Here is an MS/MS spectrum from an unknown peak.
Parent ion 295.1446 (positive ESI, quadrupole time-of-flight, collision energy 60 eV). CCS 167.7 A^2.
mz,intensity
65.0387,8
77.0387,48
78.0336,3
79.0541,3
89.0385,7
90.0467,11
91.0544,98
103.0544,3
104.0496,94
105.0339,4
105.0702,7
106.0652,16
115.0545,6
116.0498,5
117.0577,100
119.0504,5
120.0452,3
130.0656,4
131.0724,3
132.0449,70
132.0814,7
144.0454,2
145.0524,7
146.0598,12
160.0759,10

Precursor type [M+H-NH3]+; M(neutral) = 295.1446 + 16.0193 = 311.1639 Da.
Taking C18H21N3O2 from the 25 candidates at 10 ppm (+1.6 ppm error, RDBE 10).
Major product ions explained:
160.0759 C10H10NO+, loss of C8H9NO
146.0598 C9H8NO+, loss of C9H11NO
132.0449 C8H6NO+, loss of C10H13NO
117.0577 C8H7N+, loss of C10H12NO2
106.0652 C7H8N+, loss of C11H11NO2
104.0496 C7H6N+, loss of C11H13NO2
91.0544 C7H7+, loss of C11H12N2O2
90.0467 C7H6+, loss of C11H13N2O2
77.0387 C6H5+, loss of C12H14N2O2; phenyl
Fragmentation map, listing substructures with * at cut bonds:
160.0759 *CC(=O)N(CC)c1ccccc1
146.0598 *C(=O)N(CC)c1ccccc1
132.0449 *c1cccc(C)c1C(N)=O
117.0577 *CNc1cccc(C)c1*
Verdict: 2-({[ethyl(phenyl)carbamoyl]methyl}amino)-6-methylbenzamide, formula C18H21N3O2, SMILES c1ccc(C)c(C(N)=O)c1NCC(=O)N(CC)c1ccccc1.
